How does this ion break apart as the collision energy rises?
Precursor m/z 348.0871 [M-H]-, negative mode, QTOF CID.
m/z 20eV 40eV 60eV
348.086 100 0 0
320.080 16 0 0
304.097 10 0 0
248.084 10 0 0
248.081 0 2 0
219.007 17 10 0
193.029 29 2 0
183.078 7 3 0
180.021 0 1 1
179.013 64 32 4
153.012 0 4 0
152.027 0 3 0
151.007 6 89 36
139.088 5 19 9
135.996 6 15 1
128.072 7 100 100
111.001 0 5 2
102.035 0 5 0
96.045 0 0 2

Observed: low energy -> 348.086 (C15H15ClN5O3-) base peak; high energy -> 128.072 (C6H10NO2-) base peak.
fragments: 304.097 C14H15ClN5O-, 219.007 C9H4ClN4O-, 193.029 C8H6ClN4-, 179.013 C7H4ClN4-, 128.072 C6H10NO2-
formula: C15H16ClN5O3
smiles: O=C(O)C1CCCN(C(=O)Cn2nnc(-c3ccc(Cl)cc3)n2)C1
